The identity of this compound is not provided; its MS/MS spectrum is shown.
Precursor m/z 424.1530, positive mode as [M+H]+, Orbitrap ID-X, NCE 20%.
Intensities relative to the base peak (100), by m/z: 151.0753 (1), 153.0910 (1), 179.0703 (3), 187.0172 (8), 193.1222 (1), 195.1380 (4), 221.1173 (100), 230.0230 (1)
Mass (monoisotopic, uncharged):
423.1464
Precursor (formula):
C19H26N3O6S+
Peak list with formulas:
221.1173 C13H17O3+; 195.1380 C12H19O2+; 187.0172 C6H7N2O3S+
Determine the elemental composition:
C19H25N3O6S
IHD?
9
Which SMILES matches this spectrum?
CCCOc1ccc(C(=O)NS(=O)(=O)c2cnn3c2OCCC3)c(OCCC)c1
